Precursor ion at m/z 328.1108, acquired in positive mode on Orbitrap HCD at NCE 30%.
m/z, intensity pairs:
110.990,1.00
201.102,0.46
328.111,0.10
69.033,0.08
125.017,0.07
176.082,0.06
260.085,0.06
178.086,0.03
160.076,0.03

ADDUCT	[M+H]+
NEUTRAL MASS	327.1041
CANDIDATE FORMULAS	C17H17N3O2S (-1.9 ppm), C9H19ClFN7OS (-2.8 ppm), C11H19ClF5NO2 (+3.3 ppm), C25H13N (-3.9 ppm), C17H14FN3O3 (+4.9 ppm); 31 CHNOPSFCl formulas within 5 ppm
FORMULA	C17H17N3O2S
GROUPS	amide, benzene ring, thiophene
SMILES	CC(=NNC(=O)c1cccs1)c1cccc(NC(=O)C2CC2)c1
